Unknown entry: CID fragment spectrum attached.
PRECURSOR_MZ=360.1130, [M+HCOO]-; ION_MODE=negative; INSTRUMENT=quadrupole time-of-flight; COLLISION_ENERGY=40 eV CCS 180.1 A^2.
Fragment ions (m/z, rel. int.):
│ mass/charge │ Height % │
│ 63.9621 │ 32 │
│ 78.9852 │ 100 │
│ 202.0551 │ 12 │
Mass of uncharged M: 315.1140
For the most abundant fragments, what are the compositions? 202.0551 C8H12NO3S-, 78.9852 CH3O2S-, 63.9621 O2S-
Note: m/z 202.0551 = C8H12NO3S-
What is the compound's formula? C14H21NO5S
What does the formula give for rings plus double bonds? 5
SMILES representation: Cc1cc(CO)oc1C(=O)NC1CCCCC1S(C)(=O)=O
